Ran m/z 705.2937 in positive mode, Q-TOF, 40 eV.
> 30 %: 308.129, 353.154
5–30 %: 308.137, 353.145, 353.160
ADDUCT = [2M+H]+
FORMULA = C20H20N2O4
FRAGMENTS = 308.129 C19H18NO3+
GROUPS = carboxylic acid, amide, benzene ring, piperidine
SMILES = NC(=O)C1(c2ccccc2)CCN(C(=O)c2ccc(C(=O)O)cc2)CC1
